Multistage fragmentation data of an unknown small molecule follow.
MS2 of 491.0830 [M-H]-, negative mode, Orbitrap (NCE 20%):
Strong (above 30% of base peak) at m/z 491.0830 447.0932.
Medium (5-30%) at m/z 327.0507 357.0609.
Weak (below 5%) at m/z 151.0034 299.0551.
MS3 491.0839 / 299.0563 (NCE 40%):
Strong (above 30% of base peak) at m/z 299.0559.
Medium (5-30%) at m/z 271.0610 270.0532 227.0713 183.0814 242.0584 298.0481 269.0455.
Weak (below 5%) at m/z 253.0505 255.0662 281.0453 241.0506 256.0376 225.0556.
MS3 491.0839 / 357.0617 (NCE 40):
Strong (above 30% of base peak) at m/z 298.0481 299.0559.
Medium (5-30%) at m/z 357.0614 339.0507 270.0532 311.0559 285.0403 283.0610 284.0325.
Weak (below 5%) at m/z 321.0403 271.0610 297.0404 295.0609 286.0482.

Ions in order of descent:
C22H19O13-, minus C6H8O7 gives C16H11O6-
C22H19O13-, minus C4H6O5 gives C18H13O8-
{"formula": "C22H20O13", "class": "Benzenoids > Anthracenes", "smiles": "c1(C(=O)O)c(O)cc2c(c1C)C(=O)c1c(O)c(C3OC(CO)C(O)C(O)C3O)c(O)c(O)c1C2=O", "name": "Carminic acid"}
